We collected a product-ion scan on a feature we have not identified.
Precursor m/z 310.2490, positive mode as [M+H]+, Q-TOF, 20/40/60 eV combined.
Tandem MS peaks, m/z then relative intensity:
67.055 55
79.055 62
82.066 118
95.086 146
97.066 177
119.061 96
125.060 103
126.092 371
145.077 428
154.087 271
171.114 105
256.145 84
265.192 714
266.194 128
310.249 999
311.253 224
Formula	C17H31N3O2
Smiles	CN(C)C1(CNC(=O)C23CNCC2CCOC3)CCCCC1
Name	rac-(3aR,7aR)-N-{[1-(dimethylamino)cyclohexyl]methyl}-octahydropyrano[3,4-c]pyrrole-3a-carboxamide
